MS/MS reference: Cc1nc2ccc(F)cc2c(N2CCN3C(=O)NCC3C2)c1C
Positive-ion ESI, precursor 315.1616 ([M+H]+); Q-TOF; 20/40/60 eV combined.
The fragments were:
# small peaks [≤ 5 %]
174.0715 [C11H9FN+],175.0779 [C11H10FN+],188.0834,190.0929,213.0830 [C13H10FN2+],215.0983 [C13H12FN2+],217.1142 [C13H14FN2+],272.1201 [C15H15FN3O+]
# mid-size peaks [5–30 %]
161.0633 [C10H8FN+],176.0870 [C11H11FN+],189.0906,191.0985 [C11H12FN2+],201.0830 [C12H10FN2+],203.0988 [C12H12FN2+]
# big peaks [> 30 %]
315.1626 [C17H20FN4O+]
